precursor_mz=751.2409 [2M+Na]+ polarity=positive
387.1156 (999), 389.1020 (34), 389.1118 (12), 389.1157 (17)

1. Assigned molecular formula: C21H20N2O2S
2. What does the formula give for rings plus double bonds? 13
3. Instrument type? Bruker timsTOF Pro 2
4. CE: 20 eV
5. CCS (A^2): 257.9
